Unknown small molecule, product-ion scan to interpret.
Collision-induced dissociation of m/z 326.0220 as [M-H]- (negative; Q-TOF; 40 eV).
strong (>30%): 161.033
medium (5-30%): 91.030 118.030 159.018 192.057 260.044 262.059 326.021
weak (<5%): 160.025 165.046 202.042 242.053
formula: C13H8F3N3O2S
smiles: N#Cc1cccc(S(=O)(=O)Nc2cccc(C(F)(F)F)n2)c1
